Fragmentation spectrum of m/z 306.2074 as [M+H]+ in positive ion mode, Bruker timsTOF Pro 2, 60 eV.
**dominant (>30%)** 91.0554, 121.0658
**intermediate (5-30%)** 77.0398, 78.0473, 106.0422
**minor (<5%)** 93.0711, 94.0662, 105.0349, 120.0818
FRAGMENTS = 121.0658 C8H9O+; 106.0422 C7H6O+; 91.0554 C7H7+; 78.0473 C6H6+; 77.0398 C6H5+
FORMULA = C18H27NO3
RDBE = 6
SMILES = CCOC1CC(O)C12CCN(Cc1cccc(OC)c1)CC2
